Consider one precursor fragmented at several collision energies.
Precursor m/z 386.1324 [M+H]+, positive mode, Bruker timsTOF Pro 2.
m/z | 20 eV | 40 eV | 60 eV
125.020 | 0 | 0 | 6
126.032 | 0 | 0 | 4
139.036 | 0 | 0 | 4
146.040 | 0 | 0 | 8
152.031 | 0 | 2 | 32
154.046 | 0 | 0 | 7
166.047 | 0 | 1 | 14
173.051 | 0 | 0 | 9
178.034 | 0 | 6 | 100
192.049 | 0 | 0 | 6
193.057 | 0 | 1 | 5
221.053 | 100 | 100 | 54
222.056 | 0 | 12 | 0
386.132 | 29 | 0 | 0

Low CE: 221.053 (C11H7F2N2O+) most intense. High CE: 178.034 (C9H4F2N2+) most intense.
1. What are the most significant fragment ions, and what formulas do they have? 221.053 C11H7F2N2O+; 178.034 C9H4F2N2+
2. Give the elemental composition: C20H17F2N3O3
3. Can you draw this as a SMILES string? c1c(OC)ccc2c1N(C(=O)c1cc(C)n(-c3ccc(F)cc3F)n1)CCO2
